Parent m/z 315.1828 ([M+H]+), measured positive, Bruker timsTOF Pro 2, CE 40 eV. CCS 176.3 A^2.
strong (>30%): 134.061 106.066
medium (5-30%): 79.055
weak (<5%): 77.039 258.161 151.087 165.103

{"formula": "C17H22N4O2", "fragments": "134.061 C8H8NO+; 106.066 C7H8N+; 79.055 C6H7+; 77.039 C6H5+", "groups": "amide; pyridine", "smiles": "Cc1ccc(C(=O)NC2CCC(Cc3nnc(C)o3)C2)c(C)n1", "name": "2,6-dimethyl-N-[(1S,3R)-3-[(5-methyl-1,3,4-oxadiazol-2-yl)methyl]cyclopentyl]pyridine-3-carboxamide"}
